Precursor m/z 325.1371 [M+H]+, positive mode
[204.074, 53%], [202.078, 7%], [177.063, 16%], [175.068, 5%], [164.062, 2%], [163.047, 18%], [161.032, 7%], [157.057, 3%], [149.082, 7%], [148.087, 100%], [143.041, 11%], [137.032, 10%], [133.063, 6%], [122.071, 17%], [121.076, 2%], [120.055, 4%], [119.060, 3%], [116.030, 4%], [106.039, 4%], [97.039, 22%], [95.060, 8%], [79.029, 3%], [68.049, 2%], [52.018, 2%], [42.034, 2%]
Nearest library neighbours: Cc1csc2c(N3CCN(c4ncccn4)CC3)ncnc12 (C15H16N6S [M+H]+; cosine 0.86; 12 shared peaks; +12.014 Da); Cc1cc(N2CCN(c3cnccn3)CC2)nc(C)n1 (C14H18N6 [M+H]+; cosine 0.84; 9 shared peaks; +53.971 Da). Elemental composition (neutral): C14H15F3N6. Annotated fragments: 204.074 C8H9F3N3+; 163.047 C6H6F3N2+; 148.087 C8H10N3+. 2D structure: Cc1nc(N2CCN(c3cnccn3)CC2)cc(C(F)(F)F)n1. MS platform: Orbitrap ID-X. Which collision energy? NCE 60.
